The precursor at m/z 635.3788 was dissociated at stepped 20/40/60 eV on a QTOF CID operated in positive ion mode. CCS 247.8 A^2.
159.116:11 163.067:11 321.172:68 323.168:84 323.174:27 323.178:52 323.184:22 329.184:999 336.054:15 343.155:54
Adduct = [2M+Na]+
Formula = C17H26N2O3
Fragments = 329.184 C17H26N2NaO3+
Smiles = COc1ccc(CCCNC(=O)NC(C)C2CCCO2)cc1
